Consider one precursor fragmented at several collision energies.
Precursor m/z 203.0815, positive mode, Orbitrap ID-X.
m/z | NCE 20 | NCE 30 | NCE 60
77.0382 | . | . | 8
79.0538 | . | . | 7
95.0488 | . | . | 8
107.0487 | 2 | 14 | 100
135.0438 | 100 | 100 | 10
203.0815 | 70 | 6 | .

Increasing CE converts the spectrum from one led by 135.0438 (C8H7O2+) to one led by 107.0487 (C7H7O+).
Question: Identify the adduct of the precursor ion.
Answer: [M+H]+
Question: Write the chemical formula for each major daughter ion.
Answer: 135.0438 C8H7O2+, 107.0487 C7H7O+
Question: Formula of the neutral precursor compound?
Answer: C11H10N2O2
Question: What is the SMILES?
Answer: O=C(O)c1ccc(Cn2ccnc2)cc1
Question: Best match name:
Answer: 4-(1H-imidazol-1-ylmethyl)benzoic acid
